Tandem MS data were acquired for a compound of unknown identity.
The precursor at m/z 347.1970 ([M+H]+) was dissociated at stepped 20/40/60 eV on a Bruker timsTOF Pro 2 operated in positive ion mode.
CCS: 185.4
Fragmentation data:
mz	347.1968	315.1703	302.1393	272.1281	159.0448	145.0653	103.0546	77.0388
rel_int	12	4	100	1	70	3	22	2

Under [M+H]+, neutral M equals 347.1970 - 1.0073 = 346.1897 Da.
Mass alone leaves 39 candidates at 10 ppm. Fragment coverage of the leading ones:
C11H28ClFN6O3 +0.5 ppm, 86%
C10H28FN6O4P +1.0 ppm, 86%
C19H26N2O4 +1.3 ppm, 100%
C9H24F2N8O4 +2.5 ppm, 88%
Most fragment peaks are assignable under C19H26N2O4, so it is kept (+1.3 ppm, RDBE 8).
Assign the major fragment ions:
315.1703 C18H23N2O3+, loss of methanol (CH4O)
302.1393 C17H20NO4+, loss of dimethylamine or ethylamine (C2H7N)
159.0448 C10H7O2+, loss of C9H20N2O2
103.0546 C8H7+, loss of C11H20N2O4
Which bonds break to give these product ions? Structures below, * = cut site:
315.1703 *CC1(CN(C)C)COCCN1C(=O)c1cc2c(C)cccc2o1
302.1393 *CC1(COC)COCCN1C(=O)c1cc2c(C)cccc2o1
159.0448 *C(=O)c1cc2c(C)cccc2o1
The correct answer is {[3-(methoxymethyl)-4-(4-methyl-1-benzofuran-2-carbonyl)morpholin-3-yl]methyl}dimethylamine, C19H26N2O4, SMILES COCC1(CN(C)C)COCCN1C(=O)c1cc2c(C)cccc2o1.
